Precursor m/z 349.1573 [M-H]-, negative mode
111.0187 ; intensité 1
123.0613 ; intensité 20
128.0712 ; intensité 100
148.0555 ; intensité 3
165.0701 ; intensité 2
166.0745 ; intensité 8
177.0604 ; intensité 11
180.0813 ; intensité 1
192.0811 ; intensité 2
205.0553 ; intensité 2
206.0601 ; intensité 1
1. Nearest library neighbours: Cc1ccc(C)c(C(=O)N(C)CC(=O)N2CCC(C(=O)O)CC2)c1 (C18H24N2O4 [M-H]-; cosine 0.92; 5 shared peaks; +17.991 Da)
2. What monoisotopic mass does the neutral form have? 350.1642
3. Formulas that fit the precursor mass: C18H23FN2O4 (+1.1 ppm), C15H27ClF4O2 (+2.9 ppm), C9H22F4N8S (+6.1 ppm), C14H19FN8O2 (+8.8 ppm); 54 CHNOPSFCl formulas within 10 ppm
4. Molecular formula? C18H23FN2O4
5. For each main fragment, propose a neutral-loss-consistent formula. 177.0604 C10H8FNO-, 166.0745 C8H10N2O2-, 128.0712 C6H10NO2-, 123.0613 C8H8F-
6. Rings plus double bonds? 8
7. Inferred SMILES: N(C)(CC(=O)N1CCC(C(=O)O)CC1)C(=O)c1cc(C)c(F)c(C)c1
8. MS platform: Bruker timsTOF Pro 2
9. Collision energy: 60 eV
10. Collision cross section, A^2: 185.9
